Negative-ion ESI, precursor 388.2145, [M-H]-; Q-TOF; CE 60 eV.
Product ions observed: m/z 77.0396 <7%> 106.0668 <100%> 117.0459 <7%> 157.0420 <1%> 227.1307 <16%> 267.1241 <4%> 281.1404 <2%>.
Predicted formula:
C23H27N5O
Structure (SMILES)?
CN(CCC(=O)Nc1cccc(-c2nnc3n2CCCCC3)c1)c1ccccc1
